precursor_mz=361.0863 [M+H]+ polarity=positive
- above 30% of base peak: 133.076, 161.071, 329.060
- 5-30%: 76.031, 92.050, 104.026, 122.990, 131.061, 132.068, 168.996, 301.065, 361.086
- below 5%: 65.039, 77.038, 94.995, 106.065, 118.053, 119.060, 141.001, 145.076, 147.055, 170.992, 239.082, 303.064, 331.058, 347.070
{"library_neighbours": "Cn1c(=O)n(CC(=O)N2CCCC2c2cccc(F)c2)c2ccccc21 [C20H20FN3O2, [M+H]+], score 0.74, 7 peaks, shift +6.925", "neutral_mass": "360.0780", "candidate_formulas": "C22H13FO4 (-2.1 ppm), C17H16N2O5S (+2.9 ppm), C9H17F5N2O5S (+3.3 ppm), C19H13N4O2P (+3.9 ppm); 133 CHNOPSFCl formulas within 10 ppm", "formula": "C17H16N2O5S", "precursor_ion": "C17H17N2O5S+", "fragments": "329.060 C16H13N2O4S+; 301.065 C15H13N2O3S+; 168.996 C7H5O3S+; 161.071 C9H9N2O+; 133.076 C8H9N2+; 131.061 C8H7N2+; 104.026 C7H4O+; 92.050 C6H6N+", "smiles": "COC(=O)c1cccc(S(=O)(=O)N2CC(=O)N(C)c3ccccc32)c1", "instrument": "Bruker timsTOF Pro 2", "collision_energy": "20/40/60 eV combined", "ccs": "168.7"}
